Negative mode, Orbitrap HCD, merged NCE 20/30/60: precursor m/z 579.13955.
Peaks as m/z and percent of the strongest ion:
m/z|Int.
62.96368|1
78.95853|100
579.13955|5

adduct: [M-H]-
candidate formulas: C30H27Cl2F5N2 (-0.5 ppm), C24H37Cl2F3O4S2 (+1.0 ppm), C23H26FN6O9P (-2.5 ppm), C24H22FN10O5P (-4.8 ppm), C24H34Cl2F4O5S (+4.8 ppm); 425 CHNOPSFCl formulas within 5 ppm
formula: C23H26FN6O9P
class: Aniline and substituted anilines
smiles: COc1cc(Nc2ncc(F)c(Nc3ccc4c(n3)N(COP(=O)(O)O)C(=O)C(C)(C)O4)n2)cc(OC)c1OC
name: Fostamatinib
